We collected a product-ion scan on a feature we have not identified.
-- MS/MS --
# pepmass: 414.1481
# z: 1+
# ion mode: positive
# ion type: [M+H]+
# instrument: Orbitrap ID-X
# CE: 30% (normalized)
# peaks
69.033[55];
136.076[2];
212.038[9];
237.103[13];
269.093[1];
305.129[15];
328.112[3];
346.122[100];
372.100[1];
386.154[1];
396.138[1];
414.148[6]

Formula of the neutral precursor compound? C21H23N3O4S. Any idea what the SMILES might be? CN(C)S(=O)(=O)c1ccc(C(=O)Nc2ccc3c(c2)N(C(=O)C2CC2)CC3)cc1.
